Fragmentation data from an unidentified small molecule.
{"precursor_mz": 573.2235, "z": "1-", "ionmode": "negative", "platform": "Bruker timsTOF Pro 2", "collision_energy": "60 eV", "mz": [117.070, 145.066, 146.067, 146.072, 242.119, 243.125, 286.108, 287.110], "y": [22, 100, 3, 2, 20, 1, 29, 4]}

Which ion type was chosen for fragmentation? [2M-H]-
Which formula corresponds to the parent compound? C16H17NO4
Compound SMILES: Cc1c(C(=O)N2CCC(C(=O)O)C2)oc2c(C)cccc12
